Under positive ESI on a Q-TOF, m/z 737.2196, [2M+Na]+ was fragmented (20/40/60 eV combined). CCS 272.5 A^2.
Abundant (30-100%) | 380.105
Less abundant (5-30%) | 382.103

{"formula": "C18H19N3O3S", "precursor_ion": "C36H38N6NaO6S2+", "rdbe": "11"}
